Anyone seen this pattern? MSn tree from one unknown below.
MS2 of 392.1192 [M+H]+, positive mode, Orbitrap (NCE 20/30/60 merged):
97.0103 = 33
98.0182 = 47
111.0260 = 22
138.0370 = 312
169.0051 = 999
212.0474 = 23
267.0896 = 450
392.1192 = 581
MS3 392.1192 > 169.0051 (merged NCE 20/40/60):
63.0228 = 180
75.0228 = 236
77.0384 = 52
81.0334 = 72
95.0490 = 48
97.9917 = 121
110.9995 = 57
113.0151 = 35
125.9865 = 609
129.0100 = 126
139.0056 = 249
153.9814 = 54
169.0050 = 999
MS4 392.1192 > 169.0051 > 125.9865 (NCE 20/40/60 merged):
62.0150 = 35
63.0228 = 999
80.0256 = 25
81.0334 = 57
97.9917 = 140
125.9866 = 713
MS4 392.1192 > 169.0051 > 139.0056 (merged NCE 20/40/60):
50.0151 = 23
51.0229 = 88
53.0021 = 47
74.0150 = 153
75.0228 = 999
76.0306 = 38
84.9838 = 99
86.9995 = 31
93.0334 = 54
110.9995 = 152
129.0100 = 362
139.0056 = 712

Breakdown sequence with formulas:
C19H23ClN3O2S+ -(C11H17N3S)-> C8H6ClO2+ -(C2H3O)-> C6H3ClO+
Identify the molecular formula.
C19H22ClN3O2S
Which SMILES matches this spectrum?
C1CN(C(=O)c2cc(Cl)ccc2OC)CCN1Cc1nc(C2CC2)cs1
